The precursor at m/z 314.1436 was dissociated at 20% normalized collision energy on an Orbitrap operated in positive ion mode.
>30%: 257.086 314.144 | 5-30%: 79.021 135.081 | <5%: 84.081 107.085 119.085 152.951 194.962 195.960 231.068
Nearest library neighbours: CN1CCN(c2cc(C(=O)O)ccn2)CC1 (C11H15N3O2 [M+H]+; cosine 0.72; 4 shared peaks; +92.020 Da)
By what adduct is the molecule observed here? [M+H]+
Molecular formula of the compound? C16H19N5S
Determine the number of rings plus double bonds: 10
Which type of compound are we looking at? Piperazines
Compound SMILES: Cc1nc(N2CCN(C)CC2)nc2c1Nc1ccccc1S2
